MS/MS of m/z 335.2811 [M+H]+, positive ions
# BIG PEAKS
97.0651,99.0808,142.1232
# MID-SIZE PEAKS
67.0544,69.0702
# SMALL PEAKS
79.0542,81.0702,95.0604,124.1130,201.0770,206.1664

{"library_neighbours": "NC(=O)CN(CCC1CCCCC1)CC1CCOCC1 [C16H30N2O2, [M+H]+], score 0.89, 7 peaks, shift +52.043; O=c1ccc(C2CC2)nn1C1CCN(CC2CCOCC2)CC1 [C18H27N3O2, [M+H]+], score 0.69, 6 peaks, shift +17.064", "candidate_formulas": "C19H34N4O (+1.7 ppm), C17H39N2O2P (-3.3 ppm), C18H38O5 (+5.7 ppm), C12H31FN10 (+6.3 ppm), C16H38N4OS (-8.4 ppm); 8 CHNOPSFCl formulas within 10 ppm", "formula": "C19H34N4O", "fragments": "142.1232 C8H16NO+; 99.0808 C6H11O+; 97.0651 C6H9O+; 95.0604 C5H7N2+; 81.0702 C6H9+; 79.0542 C6H7+; 69.0702 C5H9+; 67.0544 C5H7+", "smiles": "CCN1CCCC(CN(C)CC2CCOCC2)C1c1cnn(C)c1", "instrument": "Bruker timsTOF Pro 2", "collision_energy": "40 eV", "ccs": "183.8"}
